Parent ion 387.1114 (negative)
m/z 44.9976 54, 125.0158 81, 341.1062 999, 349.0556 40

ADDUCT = [M+HCOO]-
FORMULA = C19H19ClN2O2
FRAGMENTS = 341.1062 C19H18ClN2O2-; 125.0158 C7H6Cl-
SMILES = CCN1C(=O)CCc2cc(NC(=O)Cc3ccccc3Cl)ccc21
INSTRUMENT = Orbitrap ID-X
COLLISION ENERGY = NCE 15
